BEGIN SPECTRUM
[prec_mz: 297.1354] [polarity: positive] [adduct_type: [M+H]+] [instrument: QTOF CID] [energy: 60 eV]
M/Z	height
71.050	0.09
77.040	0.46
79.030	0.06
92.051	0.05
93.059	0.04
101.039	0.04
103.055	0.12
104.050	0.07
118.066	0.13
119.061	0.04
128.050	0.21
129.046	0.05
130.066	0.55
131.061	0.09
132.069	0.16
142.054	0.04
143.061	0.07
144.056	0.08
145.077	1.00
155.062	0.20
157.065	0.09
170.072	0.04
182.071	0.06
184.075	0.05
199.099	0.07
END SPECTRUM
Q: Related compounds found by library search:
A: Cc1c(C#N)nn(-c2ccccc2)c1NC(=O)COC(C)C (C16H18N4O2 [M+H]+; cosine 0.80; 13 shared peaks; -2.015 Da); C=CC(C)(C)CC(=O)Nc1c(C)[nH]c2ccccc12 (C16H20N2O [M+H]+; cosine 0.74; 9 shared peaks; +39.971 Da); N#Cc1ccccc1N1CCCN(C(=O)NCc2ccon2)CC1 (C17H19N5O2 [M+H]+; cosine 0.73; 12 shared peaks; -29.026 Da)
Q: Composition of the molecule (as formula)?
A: C16H16N4O2
Q: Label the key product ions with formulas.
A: 199.099 C11H11N4+; 155.062 C10H7N2+; 144.056 C8H6N3+; 77.040 C6H5+; 71.050 C4H7O+
Q: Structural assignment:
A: Cc1c(C#N)nn(-c2ccccc2)c1NC(=O)C1CCCO1
